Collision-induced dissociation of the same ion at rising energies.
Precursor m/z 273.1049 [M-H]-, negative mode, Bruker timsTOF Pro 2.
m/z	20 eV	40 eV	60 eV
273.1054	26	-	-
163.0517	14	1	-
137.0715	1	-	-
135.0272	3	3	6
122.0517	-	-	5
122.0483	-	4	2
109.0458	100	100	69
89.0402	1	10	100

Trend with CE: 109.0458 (C7H6F-) dominant early, 89.0402 (C7H5-) dominant late.
{"fragments": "163.0517 C8H7N2O2-; 109.0458 C7H6F-; 89.0402 C7H5-", "formula": "C15H15FN2O2", "smiles": "c1(C)cc(=O)n(C)cc1NC(=O)Cc1cccc(F)c1"}
